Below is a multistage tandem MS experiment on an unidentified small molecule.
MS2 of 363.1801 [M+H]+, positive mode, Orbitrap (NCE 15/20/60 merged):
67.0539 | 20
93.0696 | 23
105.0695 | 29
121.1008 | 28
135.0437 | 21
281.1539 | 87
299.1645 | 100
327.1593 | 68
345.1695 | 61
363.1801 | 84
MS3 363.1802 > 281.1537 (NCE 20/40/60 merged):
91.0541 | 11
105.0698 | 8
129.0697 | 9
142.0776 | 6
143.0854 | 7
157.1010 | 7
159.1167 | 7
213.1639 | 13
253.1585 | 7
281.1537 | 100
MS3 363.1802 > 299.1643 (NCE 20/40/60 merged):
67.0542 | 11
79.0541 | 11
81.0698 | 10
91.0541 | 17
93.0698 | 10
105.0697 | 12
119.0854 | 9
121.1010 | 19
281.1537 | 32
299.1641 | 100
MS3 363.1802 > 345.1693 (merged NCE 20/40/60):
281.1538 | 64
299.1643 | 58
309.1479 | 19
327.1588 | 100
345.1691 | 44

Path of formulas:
C20H27O6+ -(CH6O4)-> C19H21O2+
C20H27O6+ -(CH4O3)-> C19H23O3+
C20H27O6+ -(H2O)-> C20H25O5+
Formula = C20H26O6
Smiles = C1OC(O)C2C(C)(C)CCC3OC(=O)C45CC(CC(O)C4C132)C(=C)C5=O
Name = Nodosin
